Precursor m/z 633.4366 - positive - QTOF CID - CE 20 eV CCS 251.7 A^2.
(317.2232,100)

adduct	[2M+H]+
formula	C19H28N2O2
precursor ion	C38H57N4O4+
